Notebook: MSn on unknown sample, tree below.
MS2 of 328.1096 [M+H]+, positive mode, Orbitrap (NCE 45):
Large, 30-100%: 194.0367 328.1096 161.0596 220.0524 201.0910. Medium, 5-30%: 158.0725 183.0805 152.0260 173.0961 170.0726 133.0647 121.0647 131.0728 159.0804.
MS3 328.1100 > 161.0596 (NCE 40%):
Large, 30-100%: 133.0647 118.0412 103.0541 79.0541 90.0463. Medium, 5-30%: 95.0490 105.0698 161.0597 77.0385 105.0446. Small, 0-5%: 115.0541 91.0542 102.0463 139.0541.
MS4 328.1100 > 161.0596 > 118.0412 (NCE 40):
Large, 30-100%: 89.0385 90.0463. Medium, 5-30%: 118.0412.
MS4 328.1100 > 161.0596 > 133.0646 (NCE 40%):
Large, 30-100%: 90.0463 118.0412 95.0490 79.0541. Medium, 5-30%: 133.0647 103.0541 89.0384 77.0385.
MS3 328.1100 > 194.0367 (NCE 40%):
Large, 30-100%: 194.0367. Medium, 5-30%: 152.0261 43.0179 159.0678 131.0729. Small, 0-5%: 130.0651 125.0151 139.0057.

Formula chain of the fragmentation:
C19H19ClNO2+ -(C9H10ClN)-> C10H9O2+ -(C2H3O)-> C8H6O+
C19H19ClNO2+ -(C9H10ClN)-> C10H9O2+ -(CO)-> C9H9O+
C19H19ClNO2+ -(C9H10O)-> C10H9ClNO+
{"formula": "C19H18ClNO2", "smiles": "COc1ccc(C2CC(=O)C=C(Nc3ccc(Cl)cc3)C2)cc1"}
